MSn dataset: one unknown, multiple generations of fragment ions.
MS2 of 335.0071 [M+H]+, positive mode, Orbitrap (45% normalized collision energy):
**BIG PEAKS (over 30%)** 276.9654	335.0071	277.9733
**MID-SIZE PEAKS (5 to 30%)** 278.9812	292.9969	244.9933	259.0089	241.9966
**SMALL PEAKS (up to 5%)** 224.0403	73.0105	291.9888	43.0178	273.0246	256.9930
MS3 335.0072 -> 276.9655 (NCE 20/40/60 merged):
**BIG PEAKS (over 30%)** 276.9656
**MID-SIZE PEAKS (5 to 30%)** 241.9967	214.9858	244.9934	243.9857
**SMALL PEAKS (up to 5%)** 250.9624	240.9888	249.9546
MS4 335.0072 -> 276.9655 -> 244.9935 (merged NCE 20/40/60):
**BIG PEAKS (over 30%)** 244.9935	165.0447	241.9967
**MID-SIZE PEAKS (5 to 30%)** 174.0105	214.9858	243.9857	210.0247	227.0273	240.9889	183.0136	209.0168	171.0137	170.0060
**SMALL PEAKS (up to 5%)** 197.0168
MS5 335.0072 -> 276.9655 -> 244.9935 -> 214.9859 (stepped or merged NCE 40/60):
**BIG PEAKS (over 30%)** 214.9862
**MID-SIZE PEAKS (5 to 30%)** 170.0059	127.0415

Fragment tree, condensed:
C15H12ClN2OS2+ -(C3H6O)-> C12H6ClN2S2+ -(S)-> C12H6ClN2S+
Formula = C15H11ClN2OS2
Smiles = c1(Cl)ccc(-c2csc3ncnc(SCC(C)=O)c23)cc1
Name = 1-{[5-(4-chlorophenyl)thieno[2,3-d]pyrimidin-4-yl]sulfanyl}acetone
